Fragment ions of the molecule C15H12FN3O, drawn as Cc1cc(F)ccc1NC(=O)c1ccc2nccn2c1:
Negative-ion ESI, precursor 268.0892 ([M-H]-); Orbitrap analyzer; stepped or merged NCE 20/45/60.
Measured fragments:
+++ [>30%]:
117.045 [C7H5N2-] 268.089 [C15H11FN3O-]
++ [5-30%]:
150.036 [C8H5FNO-]
+ [<5%]:
41.998 [CNO-] 91.030
